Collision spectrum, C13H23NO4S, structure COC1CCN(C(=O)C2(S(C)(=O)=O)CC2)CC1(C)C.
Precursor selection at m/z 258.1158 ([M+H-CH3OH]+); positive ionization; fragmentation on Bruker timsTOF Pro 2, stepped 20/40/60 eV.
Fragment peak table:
# over 30%
95.086, 147.012
# 5 to 30%
78.985, 149.009, 176.038, 258.116
# up to 5%
62.990, 67.054, 85.028, 178.035
Collision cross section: 154.8
